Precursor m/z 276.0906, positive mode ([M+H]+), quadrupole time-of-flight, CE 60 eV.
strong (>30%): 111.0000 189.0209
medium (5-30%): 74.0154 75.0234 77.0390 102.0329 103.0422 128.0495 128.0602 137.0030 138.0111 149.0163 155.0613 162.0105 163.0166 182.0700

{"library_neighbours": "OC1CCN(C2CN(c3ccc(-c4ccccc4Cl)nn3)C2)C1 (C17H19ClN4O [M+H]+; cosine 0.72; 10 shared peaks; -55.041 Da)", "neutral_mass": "275.0825", "candidate_formulas": "C11H17NO5S (+2.1 ppm), C14H14ClN3O (+2.8 ppm), C12H10FN5O2 (+5.3 ppm), C10H18N3O2PS (-8.8 ppm); 31 CHNOPSFCl formulas within 10 ppm", "formula": "C14H14ClN3O", "fragments": "189.0209 C10H6ClN2+, 182.0700 C11H8N3+, 111.0000 C6H4Cl+, 77.0390 C6H5+, 75.0234 C6H3+, 74.0154 C6H2+", "smiles": "c1(-c2ccc(N3CC(CO)C3)nn2)ccccc1Cl"}
